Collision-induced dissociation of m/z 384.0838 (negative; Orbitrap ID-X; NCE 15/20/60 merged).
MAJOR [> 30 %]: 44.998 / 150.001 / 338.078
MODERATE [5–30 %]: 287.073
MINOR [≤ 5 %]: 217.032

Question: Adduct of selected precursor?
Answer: [M+HCOO]-
Question: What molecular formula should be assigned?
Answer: C15H15F2N3O2S
Question: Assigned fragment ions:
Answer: 338.078 C15H14F2N3O2S-
Question: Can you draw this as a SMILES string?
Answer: O=C(Nc1ccc(SC(F)F)cc1)c1cc2n(n1)CCCC2O
